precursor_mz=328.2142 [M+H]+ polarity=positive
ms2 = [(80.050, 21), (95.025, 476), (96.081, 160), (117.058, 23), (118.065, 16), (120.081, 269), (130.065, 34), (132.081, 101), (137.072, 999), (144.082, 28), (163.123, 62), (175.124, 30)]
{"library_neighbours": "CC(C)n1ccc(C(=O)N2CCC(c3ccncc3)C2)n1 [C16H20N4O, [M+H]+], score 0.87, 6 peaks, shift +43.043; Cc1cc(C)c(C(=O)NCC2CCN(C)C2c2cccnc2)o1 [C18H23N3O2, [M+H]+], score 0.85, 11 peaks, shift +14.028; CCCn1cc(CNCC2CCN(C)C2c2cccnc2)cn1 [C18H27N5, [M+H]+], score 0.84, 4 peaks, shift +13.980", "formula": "C18H25N5O", "groups": "amide, tertiary amine, pyridine, pyrrolidine, pyrazole", "smiles": "CCCn1cc(C(=O)NCC2CCN(C)C2c2cccnc2)cn1", "instrument": "Bruker timsTOF Pro 2", "collision_energy": "40 eV", "ccs": "185.1"}
